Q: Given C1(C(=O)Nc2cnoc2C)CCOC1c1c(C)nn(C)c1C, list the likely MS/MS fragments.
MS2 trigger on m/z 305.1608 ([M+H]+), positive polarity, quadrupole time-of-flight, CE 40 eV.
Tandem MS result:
strong (>30%): 111.092 137.072 137.108 139.087
medium (5-30%): 69.034 80.049 82.066 97.029 97.040 98.061 123.092 124.100 125.035 135.091 149.108 150.055 150.115 179.118 181.134 207.113
